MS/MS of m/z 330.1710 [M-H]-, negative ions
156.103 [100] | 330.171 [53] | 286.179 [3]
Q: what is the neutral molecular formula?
C19H25NO4
Report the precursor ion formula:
C19H24NO4-
Fragment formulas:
156.103 C8H14NO2-
functional_groups:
carboxylic acid, amide, benzene ring, piperidine
Structure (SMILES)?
O=C(O)CCC1CCCCN1C(=O)CC1CCOc2ccccc21
Which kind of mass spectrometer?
Bruker timsTOF Pro 2
Collision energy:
20 eV
Collision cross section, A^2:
190.8
